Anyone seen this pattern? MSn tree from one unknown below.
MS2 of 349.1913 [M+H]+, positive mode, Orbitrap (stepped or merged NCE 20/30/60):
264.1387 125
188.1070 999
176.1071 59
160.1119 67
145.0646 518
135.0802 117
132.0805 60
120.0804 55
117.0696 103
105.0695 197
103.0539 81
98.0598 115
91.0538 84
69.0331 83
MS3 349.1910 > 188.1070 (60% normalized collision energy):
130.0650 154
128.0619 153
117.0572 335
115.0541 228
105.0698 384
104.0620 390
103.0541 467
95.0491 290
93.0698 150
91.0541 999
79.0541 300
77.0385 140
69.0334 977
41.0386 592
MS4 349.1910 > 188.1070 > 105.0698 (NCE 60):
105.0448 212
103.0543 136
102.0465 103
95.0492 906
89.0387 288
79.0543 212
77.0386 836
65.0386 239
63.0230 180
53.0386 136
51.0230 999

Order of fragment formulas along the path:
C22H25N2O2+ -(C10H11NO)-> C12H14NO+ -(C4H5NO)-> C8H9+
Formula: C22H24N2O2
Smiles: O=C(NCc1ccc(CN2CCCC2=O)cc1)c1cccc2c1CCC2
